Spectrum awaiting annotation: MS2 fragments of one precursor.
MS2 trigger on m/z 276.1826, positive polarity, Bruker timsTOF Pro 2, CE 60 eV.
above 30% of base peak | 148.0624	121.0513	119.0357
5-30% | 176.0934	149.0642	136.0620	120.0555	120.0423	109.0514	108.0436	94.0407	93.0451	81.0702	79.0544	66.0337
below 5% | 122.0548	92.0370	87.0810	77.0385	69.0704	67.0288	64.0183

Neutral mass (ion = [M+H]+): 276.1826 - 1.0073 = 275.1753 Da.
The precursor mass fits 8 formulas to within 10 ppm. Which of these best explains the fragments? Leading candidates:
C14H21N5O +2.6 ppm, 96%
C12H26N3O2P -3.4 ppm, 76%
C13H26ClN3O -4.1 ppm, 71%
C13H25NO5 +7.5 ppm, 76%
The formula C14H21N5O best accounts for the observed fragments, at +2.6 ppm and RDBE 7.
Proposed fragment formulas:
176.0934 C8H10N5+, loss of C6H12O
148.0624 C6H6N5+, loss of C8H16O
136.0620 C5H6N5+, loss of C9H16O
121.0513 C5H5N4+, loss of C9H17NO
119.0357 C5H3N4+, loss of C9H19NO
81.0702 C6H9+, loss of C8H13N5O
79.0544 C6H7+, loss of C8H15N5O
69.0704 C5H9+, loss of C9H13N5O
66.0337 C4H4N+, loss of C10H18N4O
Pretty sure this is N-{[(2S,3R)-2-tert-butyloxolan-3-yl]methyl}-1H-pyrazolo[3,4-d]pyrimidin-4-amine, C14H21N5O, SMILES C(C)(C)(C)C1OCCC1CNc1ncnc2[nH]ncc12.
